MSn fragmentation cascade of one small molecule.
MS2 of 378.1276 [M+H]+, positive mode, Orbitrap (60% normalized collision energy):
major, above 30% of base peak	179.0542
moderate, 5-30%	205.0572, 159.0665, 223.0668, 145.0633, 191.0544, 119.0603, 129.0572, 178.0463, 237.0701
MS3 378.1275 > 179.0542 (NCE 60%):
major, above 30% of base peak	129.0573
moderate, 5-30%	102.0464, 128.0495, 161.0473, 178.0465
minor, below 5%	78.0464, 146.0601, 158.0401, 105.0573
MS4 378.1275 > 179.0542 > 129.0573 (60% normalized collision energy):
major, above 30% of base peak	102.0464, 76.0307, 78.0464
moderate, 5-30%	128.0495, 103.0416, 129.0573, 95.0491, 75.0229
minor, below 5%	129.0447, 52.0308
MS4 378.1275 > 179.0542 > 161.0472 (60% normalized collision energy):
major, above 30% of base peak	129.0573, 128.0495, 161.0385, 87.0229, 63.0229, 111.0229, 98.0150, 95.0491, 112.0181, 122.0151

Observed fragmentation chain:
C19H14F2N7+ -(C9H7N6)-> C10H7F2N+ -(CF2)-> C9H7N+
1. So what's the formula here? C19H13F2N7
2. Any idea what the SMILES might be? Cn1cc(-c2ccc3nnc(C(F)(F)c4ccc5ncccc5c4)n3n2)cn1
